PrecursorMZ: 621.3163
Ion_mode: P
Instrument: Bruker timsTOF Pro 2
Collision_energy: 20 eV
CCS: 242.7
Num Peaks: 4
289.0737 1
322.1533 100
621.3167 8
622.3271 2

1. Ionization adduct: [2M+Na]+
2. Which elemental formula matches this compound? C17H21N3O2
3. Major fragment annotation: 322.1533 C17H21N3NaO2+
